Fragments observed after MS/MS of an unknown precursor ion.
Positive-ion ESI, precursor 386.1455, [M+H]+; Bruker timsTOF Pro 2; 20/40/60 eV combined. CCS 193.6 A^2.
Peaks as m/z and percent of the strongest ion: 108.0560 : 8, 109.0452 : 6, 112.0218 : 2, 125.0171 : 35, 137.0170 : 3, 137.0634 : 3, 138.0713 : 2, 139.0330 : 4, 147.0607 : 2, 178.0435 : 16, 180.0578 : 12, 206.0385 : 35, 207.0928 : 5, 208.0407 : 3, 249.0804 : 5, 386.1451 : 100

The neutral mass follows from [M+H]+ as 386.1455 - 1.0073 = 385.1382 Da.
Taking C19H20FN5OS from the 106 candidates at 10 ppm (+2.5 ppm error, RDBE 12).
Sub-formulas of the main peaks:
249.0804 C11H13N4OS+, loss of C8H8FN
207.0928 C11H12FN2O+, loss of C8H9N3S
206.0385 C9H8N3OS+, loss of C10H13FN2
178.0435 C8H8N3S+, loss of C11H13FN2O
125.0171 C5H5N2S+, loss of C14H16FN3O
109.0452 C7H6F+, loss of C12H15N5OS; fluorobenzyl
Interpreted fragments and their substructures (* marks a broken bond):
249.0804 *CCN(*)C(=O)c1sc(-c2cnn(C)c2)nc1C
207.0928 *C(=O)N1CCNCC1c1cccc(F)c1
206.0385 *C(=O)c1sc(-c2cnn(C)c2)nc1C
178.0435 *c1sc(-c2cnn(C)c2)nc1C
The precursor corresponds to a C19H20FN5OS species with structure Cc1nc(-c2cnn(C)c2)sc1C(=O)N1CCNCC1c1cccc(F)c1.
